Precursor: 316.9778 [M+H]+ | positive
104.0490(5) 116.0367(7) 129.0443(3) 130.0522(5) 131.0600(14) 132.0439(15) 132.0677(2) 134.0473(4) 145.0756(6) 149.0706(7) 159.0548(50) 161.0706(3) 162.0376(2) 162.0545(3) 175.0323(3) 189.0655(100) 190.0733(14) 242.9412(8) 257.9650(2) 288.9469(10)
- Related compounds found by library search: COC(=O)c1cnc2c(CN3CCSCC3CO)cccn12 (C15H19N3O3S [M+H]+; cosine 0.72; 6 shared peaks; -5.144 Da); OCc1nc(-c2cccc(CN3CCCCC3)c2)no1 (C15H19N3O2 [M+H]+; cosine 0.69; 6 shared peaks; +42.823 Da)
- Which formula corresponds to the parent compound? C10H9IN2O2
- PRECURSOR_FORMULA: C10H10IN2O2+
- Annotated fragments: 288.9469 C8H6IN2O2+; 190.0733 C10H10N2O2+; 189.0655 C10H9N2O2+; 159.0548 C9H7N2O+; 131.0600 C8H7N2+
- Losses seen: C2H4 (ethylene) to 288.9469; I (an iodine radical) to 190.0733; HI (hydrogen iodide) to 189.0655
- Identify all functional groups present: ester, methoxy, benzene ring, pyrazole
- SMILES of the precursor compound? COC(=O)c1ccc2c(I)n(C)nc2c1
- Compound: Methyl 3-iodo-2-methyl-2H-indazole-6-carboxylate
- Instrument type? Orbitrap ID-X
- Collision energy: 60% (normalized)
